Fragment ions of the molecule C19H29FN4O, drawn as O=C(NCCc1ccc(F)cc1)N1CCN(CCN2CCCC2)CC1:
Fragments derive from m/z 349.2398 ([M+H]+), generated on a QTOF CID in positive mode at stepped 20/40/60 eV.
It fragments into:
# intense, >30%
98.097 [C6H12N+]; 113.108 [C6H13N2+]; 184.182 [C10H22N3+]; 349.240 [C19H30FN4O+]
# moderate, 5-30%
70.065 [C4H8N+]; 84.081 [C5H10N+]; 278.167 [C15H21FN3O+]
# faint, <5%
84.068 [C4H8N2+]; 103.054 [C8H7+]; 123.061 [C8H8F+]
CCS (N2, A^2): 176.8
